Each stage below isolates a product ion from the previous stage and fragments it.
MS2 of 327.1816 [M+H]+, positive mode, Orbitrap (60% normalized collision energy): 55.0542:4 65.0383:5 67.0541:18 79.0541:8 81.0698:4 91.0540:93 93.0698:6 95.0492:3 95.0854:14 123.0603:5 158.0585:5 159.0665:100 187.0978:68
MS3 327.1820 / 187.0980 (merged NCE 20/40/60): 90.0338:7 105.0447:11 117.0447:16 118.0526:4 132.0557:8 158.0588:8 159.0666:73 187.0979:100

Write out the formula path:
C18H23N4O2+, minus C8H12O2 gives C10H11N4+
formula: C18H22N4O2
smiles: CCn1c(NC(=O)CCC2CCOCC2)nc2cc(C#N)ccc21
